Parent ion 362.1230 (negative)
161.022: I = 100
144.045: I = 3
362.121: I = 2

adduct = [M+HCOO]-
neutral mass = 317.1239
candidate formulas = C18H20FNOS (-0.5 ppm), C12H19F4NO4 (-0.7 ppm), C10H22ClF2N5S (-1.4 ppm), C15H18F3NO3 (+2.9 ppm); 46 CHNOPSFCl formulas within 10 ppm
formula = C15H18F3NO3
precursor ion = C16H19F3NO5-
smiles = C(Oc1ccc(C(F)(F)F)cc1)C(O)CNC(=O)C1CCC1
name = N-{2-hydroxy-3-[4-(trifluoromethyl)phenoxy]propyl}cyclobutanecarboxamide
instrument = Bruker timsTOF Pro 2
collision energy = 20/40/60 eV combined
ccs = 183.0
